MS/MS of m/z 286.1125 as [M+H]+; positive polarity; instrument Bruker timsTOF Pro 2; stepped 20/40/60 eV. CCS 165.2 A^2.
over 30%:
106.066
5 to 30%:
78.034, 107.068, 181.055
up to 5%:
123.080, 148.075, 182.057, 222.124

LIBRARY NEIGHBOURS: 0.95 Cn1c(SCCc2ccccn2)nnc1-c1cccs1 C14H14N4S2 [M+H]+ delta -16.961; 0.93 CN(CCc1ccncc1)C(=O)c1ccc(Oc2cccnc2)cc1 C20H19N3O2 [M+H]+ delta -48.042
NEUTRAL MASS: 285.1048
FORMULA: C14H15N5S
SMILES: Cc1cc2nnc(SCCc3ccccn3)n2c(C)n1
